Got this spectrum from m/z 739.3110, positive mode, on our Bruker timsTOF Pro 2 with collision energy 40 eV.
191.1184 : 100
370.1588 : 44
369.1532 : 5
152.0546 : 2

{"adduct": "[2M+H]+", "formula": "C20H23N3O2S", "fragments": "191.1184 C11H15N2O+", "smiles": "c1(NCC(=O)N2CCSc3ccccc32)ccc(NC(=O)C(C)C)cc1"}
